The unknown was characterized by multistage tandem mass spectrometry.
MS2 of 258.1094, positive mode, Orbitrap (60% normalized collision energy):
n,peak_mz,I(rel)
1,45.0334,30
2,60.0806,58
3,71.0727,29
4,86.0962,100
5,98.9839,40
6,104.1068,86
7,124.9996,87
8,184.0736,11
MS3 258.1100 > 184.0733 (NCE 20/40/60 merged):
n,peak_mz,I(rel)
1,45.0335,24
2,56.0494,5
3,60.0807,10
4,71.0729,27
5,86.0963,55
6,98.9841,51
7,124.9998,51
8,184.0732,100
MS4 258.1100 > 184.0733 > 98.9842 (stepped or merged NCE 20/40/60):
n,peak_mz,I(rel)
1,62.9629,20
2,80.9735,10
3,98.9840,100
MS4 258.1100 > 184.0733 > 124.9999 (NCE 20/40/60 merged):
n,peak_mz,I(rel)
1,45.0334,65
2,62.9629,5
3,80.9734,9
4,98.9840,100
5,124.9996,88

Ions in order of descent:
C8H21NO6P+ -(C3H6O2)-> C5H15NO4P+ -(C5H11N)-> H4O4P+
C8H21NO6P+ -(C3H6O2)-> C5H15NO4P+ -(C3H9N)-> C2H6O4P+
Anyone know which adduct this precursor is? [M]+. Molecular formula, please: C8H21NO6P+. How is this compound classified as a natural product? Fatty acids > Glycerophospholipids. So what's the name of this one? Choline Alfoscerate. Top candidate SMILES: C[N+](C)(C)CCOP(=O)(O)OCC(O)CO.
